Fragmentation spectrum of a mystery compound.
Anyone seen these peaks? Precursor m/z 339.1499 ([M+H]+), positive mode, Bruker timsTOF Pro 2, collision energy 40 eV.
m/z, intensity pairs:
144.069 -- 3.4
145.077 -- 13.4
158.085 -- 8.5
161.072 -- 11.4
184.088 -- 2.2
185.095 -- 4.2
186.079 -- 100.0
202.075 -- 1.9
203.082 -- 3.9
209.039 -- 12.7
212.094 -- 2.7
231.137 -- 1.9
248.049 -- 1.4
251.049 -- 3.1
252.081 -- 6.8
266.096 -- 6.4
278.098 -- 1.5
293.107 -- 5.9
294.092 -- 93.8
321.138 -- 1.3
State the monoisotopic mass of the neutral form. 338.1413
Precursor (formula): C15H23N4O3S+
Base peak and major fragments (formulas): 294.092 C13H16N3O3S+, 293.107 C13H17N4O2S+, 266.096 C12H16N3O2S+, 252.081 C11H14N3O2S+, 209.039 C9H9N2O2S+, 186.079 C11H10N2O+, 158.085 C10H10N2+, 145.077 C9H9N2+
Calculated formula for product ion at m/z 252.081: C11H14N3O2S+
Annotated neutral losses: C2H7N (dimethylamine or ethylamine) to 294.092
Formula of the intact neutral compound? C15H22N4O3S
From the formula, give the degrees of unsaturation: 7
Functional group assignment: amide, sulfonamide, benzene ring, imidazole
Top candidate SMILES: c1(S(=O)(=O)N(C)C)ccc2c(c1)nc(CCC(=O)NCC)n2C
